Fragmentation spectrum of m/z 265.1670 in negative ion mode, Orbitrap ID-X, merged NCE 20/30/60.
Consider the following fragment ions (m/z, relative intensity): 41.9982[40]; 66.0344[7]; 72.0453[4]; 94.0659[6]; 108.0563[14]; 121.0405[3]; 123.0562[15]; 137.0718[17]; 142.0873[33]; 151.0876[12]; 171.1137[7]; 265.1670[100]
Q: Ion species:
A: [M-H]-
Q: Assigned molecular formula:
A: C13H22N4O2
Q: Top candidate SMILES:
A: n1(CC(=O)NCC(O)CC(C)C)cc(C2CC2)nn1
